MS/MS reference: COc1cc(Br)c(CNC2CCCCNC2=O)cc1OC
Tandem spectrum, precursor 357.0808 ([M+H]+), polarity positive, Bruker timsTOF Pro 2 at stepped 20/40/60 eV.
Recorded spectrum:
strong (>30%): 228.9866 [C9H10BrO2+]
medium (5-30%): 107.0499 [C7H7O+] 184.9602 [C7H6BrO+]
weak (<5%): 183.9521 [C7H5BrO+] 212.9553 [C8H6BrO2+] 213.9627 [C8H7BrO2+]
